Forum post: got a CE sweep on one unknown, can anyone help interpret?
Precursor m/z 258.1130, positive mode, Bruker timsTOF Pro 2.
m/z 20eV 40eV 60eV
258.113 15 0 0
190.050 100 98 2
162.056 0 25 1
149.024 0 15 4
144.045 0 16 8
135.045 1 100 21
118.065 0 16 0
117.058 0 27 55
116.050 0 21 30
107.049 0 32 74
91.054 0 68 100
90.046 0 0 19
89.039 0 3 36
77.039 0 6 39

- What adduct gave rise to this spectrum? [M+H]+
- What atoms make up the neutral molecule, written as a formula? C15H15NO3
- Identify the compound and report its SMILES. CC1(OC(=O)c2ccc(-c3cnco3)cc2)CCC1
